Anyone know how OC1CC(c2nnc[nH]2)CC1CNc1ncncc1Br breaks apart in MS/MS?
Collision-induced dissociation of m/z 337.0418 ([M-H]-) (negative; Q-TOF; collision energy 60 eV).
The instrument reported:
strong (>30%): 92.0261 [C4H2N3-]
medium (5-30%): 78.9189 [Br-] 171.9514 [C4H3BrN3-]
weak (<5%): 65.0143 [C3HN2-] 94.0409 [C4H4N3-] 122.0345 [C5H4N3O-] 134.0726 [C7H8N3-]
